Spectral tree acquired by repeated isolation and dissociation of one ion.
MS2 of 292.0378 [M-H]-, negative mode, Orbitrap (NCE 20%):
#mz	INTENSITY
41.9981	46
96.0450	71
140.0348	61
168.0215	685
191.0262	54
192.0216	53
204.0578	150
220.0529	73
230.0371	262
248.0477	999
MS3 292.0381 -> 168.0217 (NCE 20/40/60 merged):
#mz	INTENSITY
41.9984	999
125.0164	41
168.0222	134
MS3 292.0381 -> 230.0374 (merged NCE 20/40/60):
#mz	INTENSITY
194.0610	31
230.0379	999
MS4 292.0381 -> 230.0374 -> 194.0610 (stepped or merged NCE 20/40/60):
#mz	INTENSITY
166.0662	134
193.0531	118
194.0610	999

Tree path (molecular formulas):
C14H11ClNO4- -(C6H4O3)-> C8H7ClNO-
C14H11ClNO4- -(CH2O3)-> C13H9ClNO- -(ClH)-> C13H8NO-
FORMULA	C14H12ClNO4
SMILES	c1(C)cc(Cl)ccc1C(=O)NCc1ccc(C(=O)O)o1
